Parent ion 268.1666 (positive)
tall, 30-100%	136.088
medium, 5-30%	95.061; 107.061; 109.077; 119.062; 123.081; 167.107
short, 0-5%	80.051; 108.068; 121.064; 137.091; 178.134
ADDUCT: [M+H]+
FORMULA: C13H21N3O3
FRAGMENTS: 136.088 C7H10N3+, 109.077 C6H9N2+, 107.061 C6H7N2+
SMILES: CCCC(C(=O)O)N1CCOC(c2cnn(C)c2)C1
INSTRUMENT: Bruker timsTOF Pro 2
COLLISION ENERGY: 40 eV
